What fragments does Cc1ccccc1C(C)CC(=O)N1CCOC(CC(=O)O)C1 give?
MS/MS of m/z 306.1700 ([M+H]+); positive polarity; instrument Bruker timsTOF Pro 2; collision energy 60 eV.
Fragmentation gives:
BIG PEAKS [>30%]: 91.055 [C7H7+]; 117.071 [C9H9+]; 119.086 [C9H11+] | MID-SIZE PEAKS [5-30%]: 77.039 [C6H5+]; 86.060 [C4H8NO+]; 93.070 [C7H9+]; 103.055 [C8H7+]; 104.062 [C8H8+]; 105.070 [C8H9+]; 115.055 [C9H7+] | SMALL PEAKS [<5%]: 79.055 [C6H7+]; 85.029 [C4H5O2+]; 88.040 [C3H6NO2+]
